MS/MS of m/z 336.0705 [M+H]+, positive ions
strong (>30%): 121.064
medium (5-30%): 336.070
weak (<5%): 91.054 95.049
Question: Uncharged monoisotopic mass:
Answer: 335.0633
Question: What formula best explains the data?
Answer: C15H18BrN3O
Question: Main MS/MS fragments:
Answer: 121.064 C8H9O+, 91.054 C7H7+
Question: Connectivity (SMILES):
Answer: COc1ccc(CN2CC(Cn3cc(Br)cn3)C2)cc1
Question: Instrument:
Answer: Orbitrap ID-X
Question: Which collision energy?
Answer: NCE 20/30/60 merged
